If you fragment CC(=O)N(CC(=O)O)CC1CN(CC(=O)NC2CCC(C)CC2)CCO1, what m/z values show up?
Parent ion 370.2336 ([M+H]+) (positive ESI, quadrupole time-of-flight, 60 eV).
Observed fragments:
**strong [over 30%]** 100.0765 [C5H10NO+],112.0765 [C6H10NO+]
**medium [5 to 30%]** 72.0452 [C3H6NO+],82.0657 [C5H8N+],84.0812 [C5H10N+],85.0527 [C4H7NO+],88.0398 [C3H6NO2+],98.0607 [C5H8NO+],114.0558 [C5H8NO2+],144.0666 [C6H10NO3+]
**weak [up to 5%]** 86.0611 [C4H8NO+],155.0819 [C7H11N2O2+],187.1080 [C8H15N2O3+],251.1759 [C14H23N2O2+]
